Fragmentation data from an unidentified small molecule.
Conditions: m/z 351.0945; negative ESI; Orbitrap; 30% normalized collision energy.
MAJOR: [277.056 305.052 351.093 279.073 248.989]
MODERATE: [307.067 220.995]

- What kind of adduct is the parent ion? [M-H]-
- State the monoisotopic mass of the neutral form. 352.1028
- Formula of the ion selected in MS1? C15H19N4O2S2-
- What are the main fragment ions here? 307.067 C13H15N4OS2-, 305.052 C13H13N4OS2-, 248.989 C9H5N4OS2-
- Determine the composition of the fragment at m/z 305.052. C13H13N4OS2-
- Neutral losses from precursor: C2H6O (ethanol) to 305.052
- Suggest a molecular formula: C15H20N4O2S2
- How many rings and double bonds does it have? 8
- What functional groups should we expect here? ester, thioether, thiophene, pyrimidine
- Identified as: ethyl 5-butyl-7-(methylsulfanyl)-4,5-dihydro-3H-1-thia-3,5,6,8-tetraazaacenaphthylene-2-carboxylate
- What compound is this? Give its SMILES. CCCCN1CNc2c(C(=O)OCC)sc3nc(SC)nc1c23
